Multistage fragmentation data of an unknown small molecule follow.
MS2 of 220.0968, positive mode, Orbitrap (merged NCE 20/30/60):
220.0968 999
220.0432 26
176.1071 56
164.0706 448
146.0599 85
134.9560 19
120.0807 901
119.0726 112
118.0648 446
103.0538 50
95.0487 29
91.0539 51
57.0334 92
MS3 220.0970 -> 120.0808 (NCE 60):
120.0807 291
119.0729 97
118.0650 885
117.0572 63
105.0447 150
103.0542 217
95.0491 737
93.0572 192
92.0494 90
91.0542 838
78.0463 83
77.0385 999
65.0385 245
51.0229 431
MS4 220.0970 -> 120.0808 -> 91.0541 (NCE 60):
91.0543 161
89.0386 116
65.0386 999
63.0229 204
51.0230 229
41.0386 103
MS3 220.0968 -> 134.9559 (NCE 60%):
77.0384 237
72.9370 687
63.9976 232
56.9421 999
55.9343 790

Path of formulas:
C12H14NO3+ -(C4H4O3)-> C8H10N+ -(CH3N)-> C7H7+
adduct: [M+H]+
formula: C12H13NO3
smiles: CCC(=O)N1CCc2cc(C(=O)O)ccc21
